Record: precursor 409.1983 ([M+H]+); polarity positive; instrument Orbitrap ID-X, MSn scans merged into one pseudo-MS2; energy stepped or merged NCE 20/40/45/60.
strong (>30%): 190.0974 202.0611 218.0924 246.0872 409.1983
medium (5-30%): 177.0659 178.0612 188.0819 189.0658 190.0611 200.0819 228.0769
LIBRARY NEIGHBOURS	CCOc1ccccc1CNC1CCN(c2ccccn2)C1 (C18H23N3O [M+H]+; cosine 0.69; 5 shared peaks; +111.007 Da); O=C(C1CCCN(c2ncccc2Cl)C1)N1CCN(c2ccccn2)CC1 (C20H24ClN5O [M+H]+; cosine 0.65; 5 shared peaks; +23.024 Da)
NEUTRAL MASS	408.1910
FORMULA	C21H24N6O3
CLASS	Diazinanes / Piperazines
SMILES	c1(C(=O)N2CCN(c3ccccn3)CC2)c(C)oc2ncnc(N3CCOCC3)c12
NAME	4-{6-METHYL-5-[4-(PYRIDIN-2-YL)PIPERAZINE-1-CARBONYL]FURO[2,3-D]PYRIMIDIN-4-YL}MORPHOLINE
